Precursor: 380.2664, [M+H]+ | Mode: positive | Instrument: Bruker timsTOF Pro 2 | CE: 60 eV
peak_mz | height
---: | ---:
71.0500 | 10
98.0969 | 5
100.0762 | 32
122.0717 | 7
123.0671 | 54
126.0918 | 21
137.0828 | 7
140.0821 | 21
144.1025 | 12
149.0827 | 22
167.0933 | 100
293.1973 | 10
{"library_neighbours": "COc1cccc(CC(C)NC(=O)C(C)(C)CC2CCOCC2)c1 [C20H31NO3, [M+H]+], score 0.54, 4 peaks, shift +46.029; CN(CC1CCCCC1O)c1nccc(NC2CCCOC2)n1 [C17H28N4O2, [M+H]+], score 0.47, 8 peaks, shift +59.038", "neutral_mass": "379.2583", "candidate_formulas": "C19H33N5O3 (+2.1 ppm), C14H34ClN9O (+4.3 ppm), C16H37N5O3S (-6.8 ppm), C19H38FNO3S (+9.2 ppm); 18 CHNOPSFCl formulas within 10 ppm", "formula": "C19H33N5O3", "diagnostic_ions": "100.0762 = methylene-morpholinium", "smiles": "CC(C)C1OCCCC1Nc1cc(NCC(O)CN2CCOCC2)ncn1", "name": "1-(morpholin-4-yl)-3-[(6-{[2-(propan-2-yl)oxan-3-yl]amino}pyrimidin-4-yl)amino]propan-2-ol"}
